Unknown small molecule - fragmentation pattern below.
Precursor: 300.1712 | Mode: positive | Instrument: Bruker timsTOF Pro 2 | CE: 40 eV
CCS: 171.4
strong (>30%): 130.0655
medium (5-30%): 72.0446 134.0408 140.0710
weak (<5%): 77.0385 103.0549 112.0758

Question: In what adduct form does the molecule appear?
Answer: [M+H]+
Question: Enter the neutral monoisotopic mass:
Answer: 299.1634
Question: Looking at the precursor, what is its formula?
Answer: C17H22N3O2+
Question: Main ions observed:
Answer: 140.0710 C7H10NO2+; 130.0655 C9H8N+; 72.0446 C3H6NO+
Question: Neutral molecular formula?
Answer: C17H21N3O2
Question: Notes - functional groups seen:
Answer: amide, benzene ring, indole
Question: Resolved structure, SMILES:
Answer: CN(C)C(=O)C1CC1C(=O)N(C)Cc1cccc2[nH]ccc12
